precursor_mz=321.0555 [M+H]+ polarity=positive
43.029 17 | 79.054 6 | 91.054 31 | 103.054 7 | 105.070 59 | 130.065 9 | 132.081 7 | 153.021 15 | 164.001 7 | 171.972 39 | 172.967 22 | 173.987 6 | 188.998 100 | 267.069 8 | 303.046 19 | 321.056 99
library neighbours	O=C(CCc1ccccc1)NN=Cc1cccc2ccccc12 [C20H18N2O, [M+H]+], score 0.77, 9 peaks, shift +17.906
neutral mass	320.0483
formula	C16H14Cl2N2O
fragments	303.046 C16H13Cl2N2+; 188.998 C7H7Cl2N2+; 171.972 C7H4Cl2N+; 153.021 C7H6ClN2+; 130.065 C9H8N+; 105.070 C8H9+; 91.054 C7H7+; 43.029 CH3N2+
smiles	O=C(CCc1ccccc1)NN=Cc1cccc(Cl)c1Cl
instrument	Orbitrap ID-X
collision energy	NCE 20/30/60 merged
